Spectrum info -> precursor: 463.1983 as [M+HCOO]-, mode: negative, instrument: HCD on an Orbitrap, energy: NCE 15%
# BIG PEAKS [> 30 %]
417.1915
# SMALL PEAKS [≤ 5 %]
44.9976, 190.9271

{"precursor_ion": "C25H27N4O5-", "fragments": "417.1915 C24H25N4O3-", "formula": "C24H26N4O3", "groups": "amide, methoxy, benzene ring, indole, pyrazole", "smiles": "[nH]1cc(CCNC(=O)Cc2c(-c3ccc(OC)cc3)n[nH]c2C)c2cc(OC)ccc12"}
